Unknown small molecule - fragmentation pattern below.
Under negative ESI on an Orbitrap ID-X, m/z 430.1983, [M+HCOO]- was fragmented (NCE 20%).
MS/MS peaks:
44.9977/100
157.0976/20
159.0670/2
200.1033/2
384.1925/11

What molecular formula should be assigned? C21H27N3O4
Propose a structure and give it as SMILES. CNC(=O)CC1CN(C(=O)NCCc2ccc(OC)c3ccccc23)CC1O
